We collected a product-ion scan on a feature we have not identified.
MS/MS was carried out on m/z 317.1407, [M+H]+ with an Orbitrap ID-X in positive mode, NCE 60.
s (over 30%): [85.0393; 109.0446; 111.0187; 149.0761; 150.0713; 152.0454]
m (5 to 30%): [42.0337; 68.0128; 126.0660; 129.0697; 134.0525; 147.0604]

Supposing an [M+H]+ ion, M works out to 317.1407 - 1.0073 = 316.1334 Da.
Accurate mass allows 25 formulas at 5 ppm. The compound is C16H17FN4O2 (-0.4 ppm, 10 rings plus double bonds).
Fragment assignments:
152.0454 C6H6N3O2+, loss of C10H12FN
150.0713 C9H9FN+, loss of C7H9N3O2
149.0761 C10H10F+, loss of C6H8N4O2
109.0446 C7H6F+, loss of C9H12N4O2; fluorobenzyl
85.0393 C3H5N2O+, loss of C13H13FN2O
Fragmentation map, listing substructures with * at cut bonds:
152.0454 *C(=O)Nc1cc(OC)ncn1
150.0713 *C1c2c(F)cccc2CCN1*
149.0761 *CCc1cccc(F)c1C(*)C
109.0446 *Cc1cccc(F)c1*
Confirmed: c1c(NC(=O)N2CCc3cccc(F)c3C2C)ncnc1OC (C16H17FN4O2).
